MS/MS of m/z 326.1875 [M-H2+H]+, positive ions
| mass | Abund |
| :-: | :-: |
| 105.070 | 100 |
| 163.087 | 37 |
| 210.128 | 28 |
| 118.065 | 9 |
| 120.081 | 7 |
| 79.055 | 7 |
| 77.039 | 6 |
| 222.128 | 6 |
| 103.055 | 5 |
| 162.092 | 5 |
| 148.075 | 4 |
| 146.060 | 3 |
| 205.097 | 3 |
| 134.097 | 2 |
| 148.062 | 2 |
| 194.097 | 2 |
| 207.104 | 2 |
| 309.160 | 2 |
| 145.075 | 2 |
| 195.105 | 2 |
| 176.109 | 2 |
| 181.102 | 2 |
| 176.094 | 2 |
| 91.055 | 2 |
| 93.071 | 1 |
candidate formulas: C11H27ClFN7O (+2.8 ppm), C19H25N3O2 (+3.7 ppm), C14H26ClN7 (+6.3 ppm); 26 CHNOPSFCl formulas within 10 ppm
formula: C19H25N3O2
precursor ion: C19H24N3O2+
fragments: 163.087 C9H11N2O+, 118.065 C8H8N+, 105.070 C8H9+
diagnostic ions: 77.039 = phenyl
smiles: N#Cc1cccc(C(C)NC(=O)N2CCC(C3CCCO3)CC2)c1
instrument: Bruker timsTOF Pro 2
collision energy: 40 eV
ccs: 179.9
